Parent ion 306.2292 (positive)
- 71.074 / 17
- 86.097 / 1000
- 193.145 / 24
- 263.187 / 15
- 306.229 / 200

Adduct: [M+H]+
Candidate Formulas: C16H27N5O (+1.2 ppm), C16H35NS2 (+2.7 ppm), C15H32ClN3O (-4.8 ppm), C15H31NO5 (+5.6 ppm), C13H31N5OS (-9.9 ppm); 7 CHNOPSFCl formulas within 10 ppm
Formula: C16H27N5O
Precursor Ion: C16H28N5O+
Fragments: 86.097 C5H12N+
Smiles: CCC(C(=O)N1CCC(N(C)Cc2ncccn2)C1)N(C)C
Instrument: Bruker timsTOF Pro 2
Collision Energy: 20 eV
Ccs: 173.7
